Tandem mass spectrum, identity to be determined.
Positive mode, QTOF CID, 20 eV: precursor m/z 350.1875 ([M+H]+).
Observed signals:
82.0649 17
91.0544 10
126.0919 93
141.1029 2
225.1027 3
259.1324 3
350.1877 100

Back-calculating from [M+H]+, 350.1875 - 1.0073 yields a neutral mass of 349.1802 Da.
37 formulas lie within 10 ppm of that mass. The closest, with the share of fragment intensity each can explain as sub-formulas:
C21H23N3O2 +3.4 ppm, 87%
C11H21F2N9O2 +4.6 ppm, 87%
C13H27N5O4S +5.3 ppm, 87%
Result: C21H23N3O2 (+3.4 ppm, RDBE 12). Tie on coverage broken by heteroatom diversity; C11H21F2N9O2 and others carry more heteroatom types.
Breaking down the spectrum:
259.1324 C14H17N3O2+, loss of C7H7
91.0544 C7H7+, loss of C14H17N3O2; benzyl/tropylium
82.0649 C5H8N+, loss of C16H16N2O2
Substructure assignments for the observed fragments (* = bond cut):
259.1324 *Oc1ccc(-c2noc(CCC3CCNC3)n2)cc1
91.0544 *Cc1ccccc1
82.0649 *CC1CCNC1
With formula C21H23N3O2, the structure that explains the spectrum is c1ccc(COc2ccc(-c3noc(CCC4CCNC4)n3)cc2)cc1.
